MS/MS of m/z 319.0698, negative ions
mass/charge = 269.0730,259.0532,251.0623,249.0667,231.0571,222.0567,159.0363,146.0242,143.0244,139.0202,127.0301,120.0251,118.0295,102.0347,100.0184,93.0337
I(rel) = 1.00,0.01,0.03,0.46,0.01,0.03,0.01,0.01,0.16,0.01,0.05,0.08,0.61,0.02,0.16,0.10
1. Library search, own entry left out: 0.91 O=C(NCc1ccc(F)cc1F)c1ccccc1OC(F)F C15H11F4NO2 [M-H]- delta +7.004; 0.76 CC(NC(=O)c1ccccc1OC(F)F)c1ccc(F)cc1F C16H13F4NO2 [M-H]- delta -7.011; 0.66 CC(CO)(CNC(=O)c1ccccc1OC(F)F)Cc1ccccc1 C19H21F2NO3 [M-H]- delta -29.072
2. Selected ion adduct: [M-H]-
3. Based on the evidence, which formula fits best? C16H11F3N2O2
4. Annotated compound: N-[(4-cyano-2-fluorophenyl)methyl]-2-(difluoromethoxy)benzamide
5. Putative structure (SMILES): N#Cc1ccc(CNC(=O)c2ccccc2OC(F)F)c(F)c1
6. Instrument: Bruker timsTOF Pro 2
7. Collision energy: 20/40/60 eV combined
8. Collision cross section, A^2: 178.1
